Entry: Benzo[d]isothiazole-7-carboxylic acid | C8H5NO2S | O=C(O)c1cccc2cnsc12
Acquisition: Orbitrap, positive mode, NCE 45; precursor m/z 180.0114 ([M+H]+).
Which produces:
strong (>30%): 134.0058 [C7H4NS+] 162.0008 [C8H4NOS+] 109.0106 136.0215 [C7H6NS+]
medium (5-30%): 180.0115 [C8H6NO2S+] 152.0165 [C7H6NOS+]
weak (<5%): 90.0338 106.9950 65.0385 103.0416
